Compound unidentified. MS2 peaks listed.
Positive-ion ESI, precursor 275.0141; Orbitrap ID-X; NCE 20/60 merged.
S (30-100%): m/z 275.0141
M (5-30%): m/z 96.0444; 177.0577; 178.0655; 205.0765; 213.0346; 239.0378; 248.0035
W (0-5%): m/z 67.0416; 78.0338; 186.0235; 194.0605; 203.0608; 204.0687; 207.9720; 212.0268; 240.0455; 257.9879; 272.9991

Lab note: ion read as [M+H]+, so M = 275.0141 - 1.0073 = 274.0068 Da.
27 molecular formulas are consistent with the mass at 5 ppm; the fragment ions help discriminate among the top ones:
C9H5ClF2N4O2 -0.3 ppm, 72%
C8H5F2N4O3P +0.3 ppm, 52%
C6H8F2N2O6S -1.1 ppm, 30%
C14H8Cl2N2 +1.4 ppm, 91%
C9H5ClF2N4O2 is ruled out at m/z 205.0765, a fragment that C14H8Cl2N2 explains as C14H9N2+.
Note: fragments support C14H8Cl2N2 best. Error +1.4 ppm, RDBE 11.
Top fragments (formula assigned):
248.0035 C13H8Cl2N+, loss of hydrogen cyanide (CHN)
239.0378 C14H8ClN2+, loss of hydrogen chloride (ClH)
213.0346 C13H8ClN+, loss of CHClN
205.0765 C14H9N2+, loss of Cl2
204.0687 C14H8N2+, loss of Cl2H
203.0608 C14H7N2+, loss of Cl2H2
178.0655 C13H8N+, loss of CHCl2N
177.0577 C13H7N+, loss of CH2Cl2N
The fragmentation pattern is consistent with N#CC(=Cc1cc(Cl)cc(Cl)c1)c1cccnc1, formula C14H8Cl2N2.
